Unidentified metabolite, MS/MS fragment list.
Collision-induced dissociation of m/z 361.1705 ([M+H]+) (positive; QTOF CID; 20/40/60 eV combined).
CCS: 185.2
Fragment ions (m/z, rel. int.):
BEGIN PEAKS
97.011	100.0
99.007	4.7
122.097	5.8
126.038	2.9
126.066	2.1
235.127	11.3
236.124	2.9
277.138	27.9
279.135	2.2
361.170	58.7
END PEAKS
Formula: C18H24N4O2S
Smiles: CC(=O)N(Cc1ccsc1)C1CC12CCN(Cc1noc(C)n1)CC2
